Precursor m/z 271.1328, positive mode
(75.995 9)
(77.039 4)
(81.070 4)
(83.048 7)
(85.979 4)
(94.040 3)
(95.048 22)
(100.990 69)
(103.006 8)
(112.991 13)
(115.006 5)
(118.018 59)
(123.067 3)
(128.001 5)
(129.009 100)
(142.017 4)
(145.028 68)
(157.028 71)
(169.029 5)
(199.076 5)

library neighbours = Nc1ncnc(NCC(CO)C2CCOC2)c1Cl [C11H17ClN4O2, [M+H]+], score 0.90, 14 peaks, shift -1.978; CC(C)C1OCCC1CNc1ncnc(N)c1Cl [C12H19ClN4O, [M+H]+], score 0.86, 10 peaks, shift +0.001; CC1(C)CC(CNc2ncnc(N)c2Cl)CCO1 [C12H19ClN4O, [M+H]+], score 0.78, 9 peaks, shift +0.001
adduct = [M+H]+
formula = C12H19ClN4O
smiles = CCOC1CC(CCNc2ncnc(N)c2Cl)C1
name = 5-chloro-N4-[2-(3-ethoxycyclobutyl)ethyl]pyrimidine-4,6-diamine
instrument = Bruker timsTOF Pro 2
collision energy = 60 eV
ccs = 163.6
